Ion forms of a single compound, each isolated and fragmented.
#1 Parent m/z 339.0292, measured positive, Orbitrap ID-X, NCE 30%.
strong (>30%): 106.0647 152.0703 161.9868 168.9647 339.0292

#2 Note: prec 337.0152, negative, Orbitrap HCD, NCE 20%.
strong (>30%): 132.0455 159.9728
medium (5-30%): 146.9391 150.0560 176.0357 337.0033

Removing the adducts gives 338.0219 from 339.0292 as [M+H]+; 338.0225 from 337.0152 as [M-H]-.
formula	C15H12Cl2N2O3
fragments	from the [M-H]- precursor, 176.0357 C9H6NO3-, 159.9728 C6H4Cl2N-, 150.0560 C8H8NO2-, 132.0455 C8H6NO-
smiles	O=C(O)Cc1ccc(NC(=O)Nc2ccc(Cl)cc2Cl)cc1
